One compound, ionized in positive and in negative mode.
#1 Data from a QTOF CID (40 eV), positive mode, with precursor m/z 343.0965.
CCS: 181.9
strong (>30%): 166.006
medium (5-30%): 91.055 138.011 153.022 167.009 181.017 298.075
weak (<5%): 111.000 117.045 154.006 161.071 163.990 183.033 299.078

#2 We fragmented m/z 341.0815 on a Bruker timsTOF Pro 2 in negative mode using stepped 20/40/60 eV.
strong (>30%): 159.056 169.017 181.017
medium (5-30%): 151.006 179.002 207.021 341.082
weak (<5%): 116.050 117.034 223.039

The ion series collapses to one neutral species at 342.0892 from 343.0965 as [M+H]+, 342.0888 from 341.0815 as [M-H]-.
Which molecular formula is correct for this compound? C17H15ClN4O2. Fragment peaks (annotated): from the [M+H]+ precursor, 298.075 C16H13ClN3O+, 181.017 C8H6ClN2O+, 166.006 C8H5ClNO+, 153.022 C7H6ClN2+, 91.055 C7H7+. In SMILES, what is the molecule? NC(=O)c1cc(Cl)ccc1NCc1nnc(Cc2ccccc2)o1. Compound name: 2-{[(5-benzyl-1,3,4-oxadiazol-2-yl)methyl]amino}-5-chlorobenzamide.
